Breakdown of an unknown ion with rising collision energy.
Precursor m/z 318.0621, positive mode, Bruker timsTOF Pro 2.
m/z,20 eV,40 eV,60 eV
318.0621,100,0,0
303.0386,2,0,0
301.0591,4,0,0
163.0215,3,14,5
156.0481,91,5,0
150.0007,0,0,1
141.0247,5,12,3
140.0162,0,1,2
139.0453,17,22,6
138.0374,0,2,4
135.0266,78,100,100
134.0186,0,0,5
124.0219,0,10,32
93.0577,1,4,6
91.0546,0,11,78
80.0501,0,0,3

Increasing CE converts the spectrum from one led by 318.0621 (C16H16NO2S2+) to one led by 135.0266 (C8H7S+).
Adduct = [M+H]+
Fragments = 163.0215 C9H7OS+; 156.0481 C7H10NOS+; 141.0247 C6H7NOS+; 139.0453 C7H9NS+; 135.0266 C8H7S+; 124.0219 C6H6NS+; 91.0546 C7H7+
Formula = C16H15NO2S2
Smiles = CS(=O)c1ccc(NC(=O)C2CSc3ccccc32)cc1
